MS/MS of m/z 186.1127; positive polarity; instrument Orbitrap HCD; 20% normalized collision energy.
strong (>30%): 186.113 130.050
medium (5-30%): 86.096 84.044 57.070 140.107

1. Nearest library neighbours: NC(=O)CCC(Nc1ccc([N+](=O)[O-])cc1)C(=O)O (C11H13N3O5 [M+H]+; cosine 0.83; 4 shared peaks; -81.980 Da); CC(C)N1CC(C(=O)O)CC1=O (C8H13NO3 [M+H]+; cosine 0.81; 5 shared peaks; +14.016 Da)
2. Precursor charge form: [M+H]+
3. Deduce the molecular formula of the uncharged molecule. C9H15NO3
4. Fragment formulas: 140.107 C8H14NO+, 130.050 C5H8NO3+, 86.096 C5H12N+, 84.044 C4H6NO+, 57.070 C4H9+
5. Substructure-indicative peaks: 57.070 = butyl cation
6. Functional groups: carboxylic acid; lactam
7. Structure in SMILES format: CC(C)CN1CC(C(=O)O)CC1=O
